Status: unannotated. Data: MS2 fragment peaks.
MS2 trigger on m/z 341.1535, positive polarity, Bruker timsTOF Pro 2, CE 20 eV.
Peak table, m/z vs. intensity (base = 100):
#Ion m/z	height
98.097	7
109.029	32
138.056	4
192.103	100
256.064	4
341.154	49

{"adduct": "[M+H]+", "neutral_mass": "340.1457", "precursor_ion": "C16H25N2O4S+", "fragments": "256.064 C11H14NO4S+, 192.103 C11H14NO2+, 138.056 C7H8NO2+, 109.029 C6H5O2+", "neutral_losses": "C5H11N (piperidine) to 256.064", "formula": "C16H24N2O4S", "rdbe": "6", "groups": "amide; sulfonamide; piperidine; furan", "smiles": "Cc1ccc(C(=O)N2CCC(S(=O)(=O)N3CCCCC3)CC2)o1"}
